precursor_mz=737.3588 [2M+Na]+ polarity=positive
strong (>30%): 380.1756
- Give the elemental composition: C20H24FN3O2
- The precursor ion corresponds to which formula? C40H48F2N6NaO4+
- Instrument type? Bruker timsTOF Pro 2
- Collision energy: 40 eV
- Collision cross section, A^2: 271.8
